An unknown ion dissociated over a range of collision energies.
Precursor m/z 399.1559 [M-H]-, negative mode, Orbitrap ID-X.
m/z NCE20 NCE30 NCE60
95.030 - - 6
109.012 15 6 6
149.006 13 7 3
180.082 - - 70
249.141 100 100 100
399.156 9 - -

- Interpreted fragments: 249.141 C14H18FN2O-, 149.006 C8H5OS-, 109.012 C6H5S-
- Suggest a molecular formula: C22H25FN2O2S
- Identified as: N-[(3-FLUOROPHENYL)METHYL]-3-METHYL-1-[2-(PHENYLSULFANYL)ACETYL]PIPERIDINE-3-CARBOXAMIDE
- Compound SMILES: CC1(C(=O)NCc2cccc(F)c2)CCCN(C(=O)CSc2ccccc2)C1
